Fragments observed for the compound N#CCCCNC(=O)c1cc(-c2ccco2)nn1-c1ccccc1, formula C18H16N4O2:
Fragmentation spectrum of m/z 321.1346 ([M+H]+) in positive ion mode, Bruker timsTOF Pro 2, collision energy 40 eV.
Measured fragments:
(237.066, 100) (208.064, 3) (182.068, 3) (181.077, 10) (180.068, 5) (179.061, 8) (155.063, 5) (154.066, 15) (129.070, 3) (127.055, 3)
(106.029, 4)
Collision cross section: 174.0
